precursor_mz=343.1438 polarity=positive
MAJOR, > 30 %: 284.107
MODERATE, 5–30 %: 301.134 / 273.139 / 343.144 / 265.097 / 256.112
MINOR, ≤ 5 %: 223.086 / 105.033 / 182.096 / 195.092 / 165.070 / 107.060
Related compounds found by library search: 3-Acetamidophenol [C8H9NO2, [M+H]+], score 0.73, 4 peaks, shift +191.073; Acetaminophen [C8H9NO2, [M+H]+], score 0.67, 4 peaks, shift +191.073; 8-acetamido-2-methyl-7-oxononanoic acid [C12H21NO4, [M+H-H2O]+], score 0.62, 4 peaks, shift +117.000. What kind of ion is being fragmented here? [M+H]+. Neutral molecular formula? C22H18N2O2. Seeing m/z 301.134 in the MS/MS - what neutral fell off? C2H2O. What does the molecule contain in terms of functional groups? lactam; benzene ring. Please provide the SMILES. CC1=NN(c2ccccc2)C(=O)C(c2ccccc2)(c2ccccc2)O1. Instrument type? Orbitrap ID-X. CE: NCE 20.
